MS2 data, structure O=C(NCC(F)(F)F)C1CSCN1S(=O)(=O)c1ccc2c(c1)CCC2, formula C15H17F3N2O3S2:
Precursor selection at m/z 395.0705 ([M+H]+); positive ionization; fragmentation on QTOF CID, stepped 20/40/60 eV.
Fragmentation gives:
mz: [91.0543,115.0543,117.0703,145.0767,154.0478,165.0374,181.0324,183.0475,213.0313,256.0469,268.0465,395.0708]
intensity: [15,47,100,14,24,5,61,5,52,4,29,29]
Collision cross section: 189.7
